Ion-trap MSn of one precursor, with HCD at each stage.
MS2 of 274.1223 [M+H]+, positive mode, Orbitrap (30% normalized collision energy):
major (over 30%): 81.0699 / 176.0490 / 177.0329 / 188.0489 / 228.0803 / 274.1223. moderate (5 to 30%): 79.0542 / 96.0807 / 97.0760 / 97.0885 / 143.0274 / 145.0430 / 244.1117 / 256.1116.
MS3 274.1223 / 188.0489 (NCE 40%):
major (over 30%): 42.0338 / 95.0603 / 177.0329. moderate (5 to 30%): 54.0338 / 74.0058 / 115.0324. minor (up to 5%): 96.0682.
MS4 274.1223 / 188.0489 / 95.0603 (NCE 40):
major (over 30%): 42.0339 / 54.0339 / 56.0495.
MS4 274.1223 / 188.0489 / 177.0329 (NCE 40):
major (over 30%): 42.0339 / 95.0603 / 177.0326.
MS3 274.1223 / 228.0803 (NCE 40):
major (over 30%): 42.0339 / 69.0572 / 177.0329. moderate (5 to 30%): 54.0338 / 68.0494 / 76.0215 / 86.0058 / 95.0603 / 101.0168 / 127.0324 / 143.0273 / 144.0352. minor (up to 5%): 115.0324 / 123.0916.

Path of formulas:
C11H20N3O3S+, minus C5H10O gives C6H10N3O2S+, minus CH3NO2S gives C5H7N2+
C11H20N3O3S+, minus C2H6O gives C9H14N3O2S+
Which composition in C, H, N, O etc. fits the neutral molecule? C11H19N3O3S
Candidate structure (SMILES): Cc1nc(S(=O)(=O)N2CCCC2CCO)cn1C
